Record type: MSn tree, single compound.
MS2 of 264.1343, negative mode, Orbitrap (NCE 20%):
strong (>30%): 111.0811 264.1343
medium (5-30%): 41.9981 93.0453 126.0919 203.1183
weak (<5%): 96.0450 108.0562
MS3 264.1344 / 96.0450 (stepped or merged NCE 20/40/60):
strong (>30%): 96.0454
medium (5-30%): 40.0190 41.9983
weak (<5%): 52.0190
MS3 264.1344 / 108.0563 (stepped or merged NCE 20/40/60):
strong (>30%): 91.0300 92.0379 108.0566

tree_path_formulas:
C13H18N3O3-, minus C8H12N2O2 gives C5H6NO-
1. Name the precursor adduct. [M-H]-
2. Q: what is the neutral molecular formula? C13H19N3O3
3. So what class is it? Organoheterocyclic compounds / Pyridines and derivatives
4. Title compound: pyroxamide
5. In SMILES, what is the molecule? O=C(CCCCCCC(=O)Nc1cccnc1)NO
